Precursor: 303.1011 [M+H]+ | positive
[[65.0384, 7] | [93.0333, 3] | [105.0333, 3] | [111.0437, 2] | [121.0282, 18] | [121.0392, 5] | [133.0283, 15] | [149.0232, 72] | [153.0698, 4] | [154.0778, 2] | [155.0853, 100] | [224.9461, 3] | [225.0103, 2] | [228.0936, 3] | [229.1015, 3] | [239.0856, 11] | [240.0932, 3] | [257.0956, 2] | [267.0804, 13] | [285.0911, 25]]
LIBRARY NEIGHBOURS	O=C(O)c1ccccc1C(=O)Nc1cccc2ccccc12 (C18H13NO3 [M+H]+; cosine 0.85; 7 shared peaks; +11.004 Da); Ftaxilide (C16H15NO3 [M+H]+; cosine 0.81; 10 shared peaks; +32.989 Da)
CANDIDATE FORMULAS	C11H24FO2PS2 (-0.4 ppm), C20H14O3 (-1.6 ppm), C15H23ClS2 (+2.8 ppm), C9H19FN2O6S (-3.2 ppm); 28 CHNOPSFCl formulas within 5 ppm
FORMULA	C20H14O3
FRAGMENTS	285.0911 C20H13O2+; 155.0853 C12H11+; 149.0232 C8H5O3+; 133.0283 C8H5O2+; 121.0282 C7H5O2+
NEUTRAL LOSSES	H2O (water) to 285.0911
GROUPS	carboxylic acid, ketone, benzene ring
SMILES	O=C(O)c1ccccc1C(=O)c1ccc2c3c(cccc13)CC2
INSTRUMENT	Orbitrap ID-X
COLLISION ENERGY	stepped or merged NCE 15/20/60
